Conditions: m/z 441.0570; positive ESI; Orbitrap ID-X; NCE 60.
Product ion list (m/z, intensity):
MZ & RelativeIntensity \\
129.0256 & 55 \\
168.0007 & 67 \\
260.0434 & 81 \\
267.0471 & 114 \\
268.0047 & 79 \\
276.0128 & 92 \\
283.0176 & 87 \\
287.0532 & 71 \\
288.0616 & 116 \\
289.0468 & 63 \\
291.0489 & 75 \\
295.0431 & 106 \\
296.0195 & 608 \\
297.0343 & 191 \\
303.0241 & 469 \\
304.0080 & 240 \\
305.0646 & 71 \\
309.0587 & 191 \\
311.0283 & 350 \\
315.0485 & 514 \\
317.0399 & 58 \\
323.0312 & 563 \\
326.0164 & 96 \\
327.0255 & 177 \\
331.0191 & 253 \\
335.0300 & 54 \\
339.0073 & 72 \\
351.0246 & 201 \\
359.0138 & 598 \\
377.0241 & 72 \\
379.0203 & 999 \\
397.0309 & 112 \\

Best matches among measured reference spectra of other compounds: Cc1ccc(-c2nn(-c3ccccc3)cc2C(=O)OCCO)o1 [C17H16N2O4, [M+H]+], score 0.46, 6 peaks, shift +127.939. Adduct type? [M+H]+. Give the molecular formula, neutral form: C18H12ClF3N4O4. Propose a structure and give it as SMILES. c1(F)cc(F)c(N)nc1-n1cc(C(=O)O)c(=O)c2cc(F)c(N3CC(O)C3)c(Cl)c21. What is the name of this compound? Delafloxacin.
